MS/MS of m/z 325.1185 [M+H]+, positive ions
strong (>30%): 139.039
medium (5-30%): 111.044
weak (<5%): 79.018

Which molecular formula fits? C18H16N2O4
Which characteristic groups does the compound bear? ester, methoxy, benzene ring, furan, pyrimidine
Predicted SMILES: COC(=O)c1ccc(Cn2cnc(-c3ccc(C)cc3)cc2=O)o1
MS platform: Orbitrap ID-X
Which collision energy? NCE 30%
